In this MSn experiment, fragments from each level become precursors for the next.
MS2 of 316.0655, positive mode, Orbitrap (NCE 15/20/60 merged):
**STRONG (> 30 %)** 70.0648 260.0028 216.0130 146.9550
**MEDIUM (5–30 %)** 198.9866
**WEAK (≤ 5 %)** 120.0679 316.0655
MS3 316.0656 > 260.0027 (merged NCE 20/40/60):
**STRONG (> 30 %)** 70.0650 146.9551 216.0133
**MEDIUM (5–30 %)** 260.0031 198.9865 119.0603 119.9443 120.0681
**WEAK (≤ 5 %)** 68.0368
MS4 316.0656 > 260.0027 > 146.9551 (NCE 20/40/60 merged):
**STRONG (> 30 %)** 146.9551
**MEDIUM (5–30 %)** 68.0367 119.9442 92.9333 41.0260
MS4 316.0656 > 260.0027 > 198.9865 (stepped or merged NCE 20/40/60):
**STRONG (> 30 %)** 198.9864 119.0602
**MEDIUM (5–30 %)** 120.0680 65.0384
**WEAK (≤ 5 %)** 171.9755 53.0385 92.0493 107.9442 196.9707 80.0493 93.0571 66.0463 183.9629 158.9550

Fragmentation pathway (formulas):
C12H19BrN3O2+ -(C4H8)-> C8H11BrN3O2+ -(C5H7NO2)-> C3H4BrN2+
C12H19BrN3O2+ -(C4H8)-> C8H11BrN3O2+ -(CH3NO2)-> C7H8BrN2+
Adduct: [M+H]+
Formula: C12H18BrN3O2
Smiles: CC(C)(C)OC(=O)N1CCCC1c1ncc(Br)[nH]1
